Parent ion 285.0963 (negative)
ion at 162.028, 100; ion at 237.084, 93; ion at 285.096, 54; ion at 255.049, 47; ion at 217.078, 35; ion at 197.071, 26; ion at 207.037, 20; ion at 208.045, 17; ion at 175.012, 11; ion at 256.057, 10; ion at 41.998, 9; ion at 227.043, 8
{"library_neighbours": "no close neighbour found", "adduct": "[M-H]-", "formula": "C12H13F3N4O", "rdbe": "7", "smiles": "CCC(C)C1=NN(c2ccc(C(F)(F)F)nn2)C(=O)C1", "instrument": "Orbitrap ID-X", "collision_energy": "NCE 45%"}
